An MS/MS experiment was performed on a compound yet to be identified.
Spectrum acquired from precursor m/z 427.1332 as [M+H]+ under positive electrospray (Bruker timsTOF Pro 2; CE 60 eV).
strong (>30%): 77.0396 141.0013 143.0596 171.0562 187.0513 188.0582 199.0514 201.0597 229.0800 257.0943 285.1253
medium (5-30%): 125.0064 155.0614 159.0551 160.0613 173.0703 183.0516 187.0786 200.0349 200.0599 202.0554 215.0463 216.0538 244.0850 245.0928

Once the [M+H]+ adduct is accounted for, M = 427.1332 - 1.0073 = 426.1259 Da.
254 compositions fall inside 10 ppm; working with C22H22N2O5S (+2.3 ppm; RDBE 13).
Interpretation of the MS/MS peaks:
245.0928 C13H13N2O3+, loss of C9H10O2S
216.0538 C11H8N2O3+, loss of C11H15O2S
199.0514 C11H7N2O2+, loss of C11H16O3S
187.0513 C10H7N2O2+, loss of C12H16O3S
171.0562 C10H7N2O+, loss of C12H16O4S
143.0596 C9H7N2+, loss of C13H16O5S
141.0013 C6H5O2S+, loss of C16H18N2O3
125.0064 C6H5OS+, loss of C16H18N2O4
77.0396 C6H5+, loss of C16H18N2O5S; phenyl
We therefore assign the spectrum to O=c1ccc(-c2ccc3c(c2)OCCCO3)nn1CCCS(=O)(=O)c1ccccc1, a compound of formula C22H22N2O5S.
